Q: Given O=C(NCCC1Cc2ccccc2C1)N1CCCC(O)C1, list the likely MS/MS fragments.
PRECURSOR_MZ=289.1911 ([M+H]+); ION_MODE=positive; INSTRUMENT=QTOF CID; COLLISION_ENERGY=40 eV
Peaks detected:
Ion m/z | I (%)
:-: | :-:
82.065 | 3
84.081 | 100
91.055 | 2
102.092 | 21
105.071 | 2
110.061 | 4
117.071 | 9
128.068 | 3
143.086 | 3
145.102 | 15
CCS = 165.0
